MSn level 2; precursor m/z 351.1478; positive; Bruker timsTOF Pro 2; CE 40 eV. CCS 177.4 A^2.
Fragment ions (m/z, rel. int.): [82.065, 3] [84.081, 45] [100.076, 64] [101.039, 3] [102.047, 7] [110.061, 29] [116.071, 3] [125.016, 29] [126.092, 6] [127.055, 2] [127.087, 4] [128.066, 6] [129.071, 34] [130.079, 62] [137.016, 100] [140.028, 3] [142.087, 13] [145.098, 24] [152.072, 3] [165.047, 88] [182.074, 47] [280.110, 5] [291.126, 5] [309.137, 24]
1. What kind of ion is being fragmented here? [M+H]+
2. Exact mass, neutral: 350.1397
3. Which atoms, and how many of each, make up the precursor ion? C18H24ClN2O3+
4. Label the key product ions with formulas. 165.047 C10H10Cl+, 137.016 C8H6Cl+, 100.076 C5H10NO+
5. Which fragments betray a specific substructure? 125.016 = chlorobenzyl; 84.081 = tetrahydropyridinium (piperidine type)
6. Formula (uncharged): C18H23ClN2O3
7. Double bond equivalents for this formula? 8
8. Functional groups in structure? amide, alcohol, benzene ring, piperidine, aryl chloride
9. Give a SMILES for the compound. CC(=O)N1CCCC(O)(C(=O)NCC2(c3ccc(Cl)cc3)CC2)C1
10. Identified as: 1-acetyl-N-{[1-(4-chlorophenyl)cyclopropyl]methyl}-3-hydroxypiperidine-3-carboxamide
